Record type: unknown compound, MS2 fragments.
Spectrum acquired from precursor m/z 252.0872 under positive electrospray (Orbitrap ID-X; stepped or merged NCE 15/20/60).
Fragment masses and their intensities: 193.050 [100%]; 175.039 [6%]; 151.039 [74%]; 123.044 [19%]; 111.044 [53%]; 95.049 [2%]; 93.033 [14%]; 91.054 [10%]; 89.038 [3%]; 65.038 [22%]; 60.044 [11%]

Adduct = [M+H]+
Formula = C12H13NO5
Smiles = CC(=O)NC(CC(=O)O)c1ccc2c(c1)OCO2
